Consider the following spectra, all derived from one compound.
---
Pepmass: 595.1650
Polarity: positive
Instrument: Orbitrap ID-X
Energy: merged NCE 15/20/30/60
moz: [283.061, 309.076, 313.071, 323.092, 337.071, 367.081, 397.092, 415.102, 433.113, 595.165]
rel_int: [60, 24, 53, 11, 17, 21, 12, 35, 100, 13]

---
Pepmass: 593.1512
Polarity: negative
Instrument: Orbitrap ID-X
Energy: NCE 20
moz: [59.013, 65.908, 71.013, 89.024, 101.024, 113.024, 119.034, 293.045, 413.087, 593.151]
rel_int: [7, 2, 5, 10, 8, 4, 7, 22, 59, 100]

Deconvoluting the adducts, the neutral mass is 594.1577 from 595.1650 as [M+H]+, 594.1585 from 593.1512 as [M-H]-.
Q: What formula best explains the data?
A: C27H30O15
Q: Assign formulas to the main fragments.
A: from the [M+H]+ precursor, 433.113 C21H21O10+; 415.102 C21H19O9+; 313.071 C17H13O6+; 309.076 C18H13O5+; 283.061 C16H11O5+
Q: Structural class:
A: Phenylpropanoids and polyketides / Flavonoids
Q: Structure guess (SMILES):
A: O=c1cc(-c2ccc(O)cc2)oc2cc(O)c(C3OC(CO)C(O)C(O)C3OC3OC(CO)C(O)C(O)C3O)c(O)c12
Q: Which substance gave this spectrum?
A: Meloside A
Q: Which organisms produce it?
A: Cucumis sativus, Cucumis melo
